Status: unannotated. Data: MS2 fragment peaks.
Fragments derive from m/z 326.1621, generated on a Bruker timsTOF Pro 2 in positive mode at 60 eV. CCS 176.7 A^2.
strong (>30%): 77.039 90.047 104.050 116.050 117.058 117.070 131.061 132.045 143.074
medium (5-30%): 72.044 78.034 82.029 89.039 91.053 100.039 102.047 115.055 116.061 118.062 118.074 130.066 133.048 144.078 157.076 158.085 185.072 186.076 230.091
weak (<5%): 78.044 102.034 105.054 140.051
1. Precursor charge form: [M+H]+
2. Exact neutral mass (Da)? 325.1539
3. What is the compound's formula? C17H19N5O2
4. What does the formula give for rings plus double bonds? 11
5. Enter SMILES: Cc1cc(C)n(Cc2cccc(-c3noc(CCC(N)=O)n3)c2)n1
